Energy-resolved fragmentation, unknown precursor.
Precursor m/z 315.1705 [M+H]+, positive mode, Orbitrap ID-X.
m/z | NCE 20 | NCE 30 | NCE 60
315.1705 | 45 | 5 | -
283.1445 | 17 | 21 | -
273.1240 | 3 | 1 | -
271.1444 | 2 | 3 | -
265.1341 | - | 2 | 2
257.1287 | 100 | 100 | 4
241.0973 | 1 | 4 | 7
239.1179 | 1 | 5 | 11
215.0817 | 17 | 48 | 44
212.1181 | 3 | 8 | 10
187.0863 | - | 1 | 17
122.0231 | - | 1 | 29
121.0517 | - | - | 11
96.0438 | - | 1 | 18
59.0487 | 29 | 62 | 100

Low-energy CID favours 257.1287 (C15H17N2O2+), whereas high-energy CID favours 59.0487 (C3H7O+).
fragments: 283.1445 C17H19N2O2+, 257.1287 C15H17N2O2+, 239.1179 C15H15N2O+, 215.0817 C12H11N2O2+, 187.0863 C11H11N2O+, 122.0231 C6H4NO2+, 121.0517 C7H7NO+, 96.0438 C5H6NO+
formula: C18H22N2O3
smiles: COCCOc1cc(C(=O)Nc2ccccc2C(C)C)ccn1
